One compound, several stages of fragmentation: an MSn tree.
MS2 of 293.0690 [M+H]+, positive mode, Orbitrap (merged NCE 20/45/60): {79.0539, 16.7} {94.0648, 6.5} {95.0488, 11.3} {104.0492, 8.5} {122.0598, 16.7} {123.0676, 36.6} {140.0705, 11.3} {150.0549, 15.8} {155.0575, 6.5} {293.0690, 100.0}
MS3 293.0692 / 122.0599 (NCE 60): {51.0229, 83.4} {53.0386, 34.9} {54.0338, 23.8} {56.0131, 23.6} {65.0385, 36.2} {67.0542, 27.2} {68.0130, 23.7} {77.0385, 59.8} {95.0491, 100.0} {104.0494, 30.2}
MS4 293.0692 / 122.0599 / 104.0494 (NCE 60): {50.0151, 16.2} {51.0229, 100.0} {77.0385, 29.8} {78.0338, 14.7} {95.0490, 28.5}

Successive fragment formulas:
C14H14ClN2O3+, minus C7H6ClNO2 gives C7H8NO+, minus H2O gives C7H6N+
formula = C14H13ClN2O3
smiles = CCc1cc(C(=O)Nc2ccc(Cl)cc2O)cc(=O)[nH]1
